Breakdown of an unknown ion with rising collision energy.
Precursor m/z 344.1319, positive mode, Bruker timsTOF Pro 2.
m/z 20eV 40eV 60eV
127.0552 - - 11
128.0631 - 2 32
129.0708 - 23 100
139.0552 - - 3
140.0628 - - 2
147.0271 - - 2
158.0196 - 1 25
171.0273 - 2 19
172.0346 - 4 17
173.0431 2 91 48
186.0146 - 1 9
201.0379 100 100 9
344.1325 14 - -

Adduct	[M+H]+
Fragments	201.0379 C12H9OS+, 173.0431 C11H9S+, 172.0346 C11H8S+, 171.0273 C11H7S+, 158.0196 C10H6S+
Formula	C19H21NO3S
Smiles	COC(=O)C1CCN(C(=O)c2sccc2-c2ccc(C)cc2)CC1
